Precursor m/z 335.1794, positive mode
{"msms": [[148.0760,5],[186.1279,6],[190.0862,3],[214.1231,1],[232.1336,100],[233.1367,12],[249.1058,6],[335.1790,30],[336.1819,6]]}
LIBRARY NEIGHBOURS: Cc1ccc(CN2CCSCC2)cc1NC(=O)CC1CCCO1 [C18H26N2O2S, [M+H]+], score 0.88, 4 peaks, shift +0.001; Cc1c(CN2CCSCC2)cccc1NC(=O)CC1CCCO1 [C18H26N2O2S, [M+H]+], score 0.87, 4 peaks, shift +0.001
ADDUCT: [M+H]+
NEUTRAL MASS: 334.1715
FORMULA: C18H26N2O2S
RDBE: 7
GROUPS: amide, aniline nitrogen, thioether, benzene ring
NAME: 2-methyl-N-[2-(oxolan-2-yl)ethyl]-5-(thiomorpholine-4-carbonyl)aniline
SMILES: Cc1ccc(C(=O)N2CCSCC2)cc1NCCC1CCCO1
INSTRUMENT: Bruker timsTOF Pro 2
COLLISION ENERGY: 20 eV
CCS: 181.8
